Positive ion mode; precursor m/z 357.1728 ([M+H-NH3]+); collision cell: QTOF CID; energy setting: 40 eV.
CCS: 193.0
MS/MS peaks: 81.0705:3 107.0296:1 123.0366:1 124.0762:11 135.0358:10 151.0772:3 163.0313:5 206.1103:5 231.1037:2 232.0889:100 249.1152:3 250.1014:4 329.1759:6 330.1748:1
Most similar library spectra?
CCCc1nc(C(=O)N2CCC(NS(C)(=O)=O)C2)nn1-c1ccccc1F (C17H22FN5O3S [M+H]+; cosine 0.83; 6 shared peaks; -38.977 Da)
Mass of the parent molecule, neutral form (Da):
373.1914
Formulas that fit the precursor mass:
C19H24FN5O2 (+1.8 ppm), C11H29ClFN9S (-4.9 ppm), C14H30F2N3O4P (-5.7 ppm), C17H34Cl2FNO2 (-8.0 ppm), C18H32ClN3OS (-9.1 ppm); 53 CHNOPSFCl formulas within 10 ppm
Formula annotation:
C19H24FN5O2
Precursor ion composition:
C19H22FN4O2+
Deduced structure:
CCCc1nc(C(=O)NC2(C(N)=O)CCCCC2)nn1-c1ccccc1F
Name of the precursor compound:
N-(1-carbamoylcyclohexyl)-1-(2-fluorophenyl)-5-propyl-1H-1,2,4-triazole-3-carboxamide
